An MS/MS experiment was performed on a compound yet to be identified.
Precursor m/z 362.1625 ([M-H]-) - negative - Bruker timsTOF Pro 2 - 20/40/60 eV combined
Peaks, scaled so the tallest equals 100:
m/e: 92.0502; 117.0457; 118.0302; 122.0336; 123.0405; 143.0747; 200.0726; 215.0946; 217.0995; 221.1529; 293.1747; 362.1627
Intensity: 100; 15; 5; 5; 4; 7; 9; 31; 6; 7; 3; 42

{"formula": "C20H21N5O2", "smiles": "CCc1ccccc1NC(=O)CN(C)C(=O)c1cnn(-c2ccccc2)n1", "name": "N-(2-ethylphenyl)-2-[N-methyl-1-(2-phenyl-2H-1,2,3-triazol-4-yl)formamido]acetamide"}
